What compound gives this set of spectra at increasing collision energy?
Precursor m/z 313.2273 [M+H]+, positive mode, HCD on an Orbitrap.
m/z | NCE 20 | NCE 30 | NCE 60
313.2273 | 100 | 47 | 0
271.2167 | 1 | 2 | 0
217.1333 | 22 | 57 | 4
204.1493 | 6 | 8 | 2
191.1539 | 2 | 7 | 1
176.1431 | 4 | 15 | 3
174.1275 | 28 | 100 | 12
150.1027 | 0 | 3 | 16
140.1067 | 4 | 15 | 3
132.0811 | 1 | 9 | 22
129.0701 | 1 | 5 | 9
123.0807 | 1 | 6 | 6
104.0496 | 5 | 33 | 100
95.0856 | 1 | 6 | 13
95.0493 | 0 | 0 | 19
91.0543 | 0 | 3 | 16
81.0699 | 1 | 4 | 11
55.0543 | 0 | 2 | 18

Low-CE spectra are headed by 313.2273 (C20H29N2O+); high-CE spectra are headed by 104.0496 (C7H6N+).
Q: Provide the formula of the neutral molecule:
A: C20H28N2O
Q: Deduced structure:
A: CCCCCC(=NNC(=O)C1C2CCCCC21)c1ccccc1
